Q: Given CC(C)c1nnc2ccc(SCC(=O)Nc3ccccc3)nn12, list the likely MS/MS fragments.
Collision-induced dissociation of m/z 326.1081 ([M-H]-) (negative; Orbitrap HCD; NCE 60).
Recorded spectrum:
productMz = [50.003,57.975,78.022,91.029,95.991,121.994,134.072,138.037,145.051,146.059,150.025,161.082,177.078,178.048,180.056,181.064,193.054,252.125];
RelativeIntensity = [3,2,2,10,6,20,4,3,12,19,2,100,2,2,6,5,9,9];
annotation = ["","CNS-","","","","","","C7H8NS-","C7H5N4-","C7H6N4-","","C8H9N4-","","","","","C8H9N4S-",""]
